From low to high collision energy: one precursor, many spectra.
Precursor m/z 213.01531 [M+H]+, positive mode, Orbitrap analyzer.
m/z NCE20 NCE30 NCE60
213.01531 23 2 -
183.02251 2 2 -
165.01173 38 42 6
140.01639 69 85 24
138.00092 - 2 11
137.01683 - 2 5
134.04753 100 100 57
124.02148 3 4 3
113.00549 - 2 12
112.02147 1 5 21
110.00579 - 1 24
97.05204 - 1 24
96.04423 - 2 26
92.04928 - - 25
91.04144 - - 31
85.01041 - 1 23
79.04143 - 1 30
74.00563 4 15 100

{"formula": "C8H8N2OS2", "smiles": "CSC1=N[S+]([O-])c2ccccc2N1"}
